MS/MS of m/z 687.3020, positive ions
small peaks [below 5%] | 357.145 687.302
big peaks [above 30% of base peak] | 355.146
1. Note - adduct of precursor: [2M+Na]+
2. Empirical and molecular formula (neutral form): C18H24N2O2S
3. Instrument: Bruker timsTOF Pro 2
4. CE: stepped 20/40/60 eV
5. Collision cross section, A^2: 263.3
